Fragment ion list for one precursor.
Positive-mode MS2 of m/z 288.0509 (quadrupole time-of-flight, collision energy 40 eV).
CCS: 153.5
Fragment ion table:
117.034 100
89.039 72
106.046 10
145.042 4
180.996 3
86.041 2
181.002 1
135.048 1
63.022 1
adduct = [M+H]+
formula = C12H11F2NO3S
smiles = O=S(=O)(c1cccc2ccoc12)N1CC(F)C(F)C1
